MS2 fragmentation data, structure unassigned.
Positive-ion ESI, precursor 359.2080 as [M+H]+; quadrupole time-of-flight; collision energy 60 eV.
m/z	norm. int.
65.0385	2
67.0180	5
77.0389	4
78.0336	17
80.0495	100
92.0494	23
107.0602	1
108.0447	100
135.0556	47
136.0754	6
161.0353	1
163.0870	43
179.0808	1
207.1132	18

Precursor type [M+H]+; M(neutral) = 359.2080 - 1.0073 = 358.2007 Da.
44 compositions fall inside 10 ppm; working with C19H26N4O3 (+0.7 ppm; RDBE 9).
Product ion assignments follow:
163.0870 C9H11N2O+, loss of C10H16N2O2
135.0556 C7H7N2O+, loss of C12H20N2O2
108.0447 C6H6NO+, loss of C13H21N3O2
92.0494 C6H6N+, loss of C13H21N3O3
80.0495 C5H6N+, loss of C14H21N3O3
These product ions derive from CCOc1ncccc1CNC(=O)c1nn(CC)c2c1CC(C)OC2C, molecular formula C19H26N4O3.
